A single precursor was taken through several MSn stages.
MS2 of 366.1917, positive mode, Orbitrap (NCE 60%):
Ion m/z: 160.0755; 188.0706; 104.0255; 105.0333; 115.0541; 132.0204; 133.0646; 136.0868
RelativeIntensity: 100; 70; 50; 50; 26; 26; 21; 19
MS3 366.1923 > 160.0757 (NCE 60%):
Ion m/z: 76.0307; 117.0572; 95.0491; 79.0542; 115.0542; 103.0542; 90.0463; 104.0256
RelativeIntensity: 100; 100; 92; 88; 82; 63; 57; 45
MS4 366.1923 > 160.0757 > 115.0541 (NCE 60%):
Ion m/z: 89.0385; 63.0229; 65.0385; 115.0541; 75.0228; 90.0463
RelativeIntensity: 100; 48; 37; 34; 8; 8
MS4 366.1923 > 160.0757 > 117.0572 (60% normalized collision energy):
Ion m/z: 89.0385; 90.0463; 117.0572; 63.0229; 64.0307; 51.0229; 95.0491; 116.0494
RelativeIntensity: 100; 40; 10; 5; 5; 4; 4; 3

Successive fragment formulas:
C20H24N5O2+ -(C10H14N4O)-> C10H10NO+ -(CH3NO)-> C9H7+
C20H24N5O2+ -(C10H14N4O)-> C10H10NO+ -(C2H3O)-> C8H7N+
adduct	[M+H]+
formula	C20H23N5O2
smiles	O=C(NC1CC1)c1ccc(C(=O)N2CCCN(c3cccnn3)CC2)cc1
